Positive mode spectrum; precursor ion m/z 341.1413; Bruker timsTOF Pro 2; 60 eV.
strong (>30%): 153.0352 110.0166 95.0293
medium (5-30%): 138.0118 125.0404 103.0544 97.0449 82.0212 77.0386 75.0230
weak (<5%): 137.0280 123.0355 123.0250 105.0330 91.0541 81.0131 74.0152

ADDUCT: [M+H]+
NEUTRAL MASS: 340.1336
PRECURSOR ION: C18H18FN4O2+
FRAGMENTS: 153.0352 C8H6FO2+, 125.0404 C7H6FO+, 103.0544 C8H7+, 97.0449 C6H6F+, 95.0293 C6H4F+, 82.0212 C5H3F+, 77.0386 C6H5+, 75.0230 C6H3+
DIAGNOSTIC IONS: 77.0386 = phenyl
FORMULA: C18H17FN4O2
RDBE: 12
GROUPS: amide; methoxy; benzene ring; aryl fluoride
SMILES: COc1ccc(F)cc1C(=O)NC(Cn1cncn1)c1ccccc1
